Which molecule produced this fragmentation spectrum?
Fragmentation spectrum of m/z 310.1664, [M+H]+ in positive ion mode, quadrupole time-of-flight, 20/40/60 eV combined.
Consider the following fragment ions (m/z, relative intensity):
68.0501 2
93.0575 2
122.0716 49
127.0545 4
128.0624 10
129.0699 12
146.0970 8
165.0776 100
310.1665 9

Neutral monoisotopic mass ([M+H]+): 310.1664 - 1.0073 = 309.1591 Da
Mass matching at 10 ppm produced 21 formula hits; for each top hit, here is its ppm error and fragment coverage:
C9H21ClFN9 -0.4 ppm, 74%
C17H19N5O +0.5 ppm, 100%
C17H27NS2 +2.0 ppm, 72%
C14H20FN5O2 -3.2 ppm, 100%
Fragment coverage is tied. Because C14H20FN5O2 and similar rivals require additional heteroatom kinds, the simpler C17H19N5O is chosen (+0.5 ppm; RDBE 11).
With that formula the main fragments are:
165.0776 C7H9N4O+, loss of C10H11N
146.0970 C10H12N+, loss of C7H8N4O
129.0699 C10H9+, loss of C7H11N5O
128.0624 C10H8+, loss of C7H12N5O
127.0545 C10H7+, loss of C7H13N5O
122.0716 C6H8N3+, loss of C11H12N2O
Fragment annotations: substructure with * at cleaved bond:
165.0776 *C(=O)NCc1nnc2n1CCC2
146.0970 *N1CC=C(c2ccccc2)C1
129.0699 *CC=C(C*)c1ccccc1
128.0624 *CC=C(C*)c1ccccc1
Annotated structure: 3-phenyl-N-({5H,6H,7H-pyrrolo[2,1-c][1,2,4]triazol-3-yl}methyl)-2,5-dihydro-1H-pyrrole-1-carboxamide (C17H19N5O), C(=O)(NCc1nnc2n1CCC2)N1CC=C(c2ccccc2)C1
